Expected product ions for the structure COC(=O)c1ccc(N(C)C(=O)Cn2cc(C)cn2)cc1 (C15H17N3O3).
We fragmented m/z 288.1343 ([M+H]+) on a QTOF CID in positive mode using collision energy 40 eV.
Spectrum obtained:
HIGH [>30%]: 95.061 | MID [5-30%]: 178.087	147.069	118.066 | LOW [<5%]: 146.061	166.086	174.056
